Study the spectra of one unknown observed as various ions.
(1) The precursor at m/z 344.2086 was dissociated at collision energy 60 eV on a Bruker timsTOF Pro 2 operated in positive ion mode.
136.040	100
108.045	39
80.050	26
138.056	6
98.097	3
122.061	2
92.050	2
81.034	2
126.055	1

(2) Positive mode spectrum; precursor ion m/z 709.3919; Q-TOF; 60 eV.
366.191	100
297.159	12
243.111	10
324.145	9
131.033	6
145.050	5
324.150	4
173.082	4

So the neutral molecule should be 343.2013 from 344.2086 as [M+H]+; 343.2013 from 709.3919 as [2M+Na]+.
FORMULA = C18H25N5O2
FRAGMENTS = from the [M+H]+ precursor, 138.056 C7H8NO2+; 136.040 C7H6NO2+; 108.045 C6H6NO+; 98.097 C6H12N+; 80.050 C5H6N+
SMILES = C1CCC(Cn2ccnn2)CN1C(=O)c1ccc(C)nc1OCCC
